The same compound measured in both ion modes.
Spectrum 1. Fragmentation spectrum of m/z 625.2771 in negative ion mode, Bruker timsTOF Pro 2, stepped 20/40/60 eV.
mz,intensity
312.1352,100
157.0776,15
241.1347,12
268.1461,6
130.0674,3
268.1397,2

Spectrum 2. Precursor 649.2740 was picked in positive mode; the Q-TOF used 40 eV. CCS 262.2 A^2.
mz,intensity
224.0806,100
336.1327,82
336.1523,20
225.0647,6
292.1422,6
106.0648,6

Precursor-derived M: 313.1422 from 625.2771 as [2M-H]-; 313.1424 from 649.2740 as [2M+Na]+.
1. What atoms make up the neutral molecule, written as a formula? C17H19N3O3
2. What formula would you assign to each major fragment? from the [2M-H]- precursor, 312.1352 C17H18N3O3-; 268.1461 C16H18N3O-; 157.0776 C10H9N2-
3. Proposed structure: Cc1ccccc1-n1cc(C(=O)NC(C)(C(=O)O)C2CC2)cn1
